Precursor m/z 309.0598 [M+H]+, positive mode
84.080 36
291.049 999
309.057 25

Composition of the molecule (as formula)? C14H17BrN2O. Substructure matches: alcohol, tertiary amine, benzene ring, indole, pyrrolidine, aryl bromide. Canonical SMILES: CN1CCCC1C(O)c1c[nH]c2ccc(Br)cc12. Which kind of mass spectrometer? Orbitrap ID-X. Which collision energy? NCE 20%.
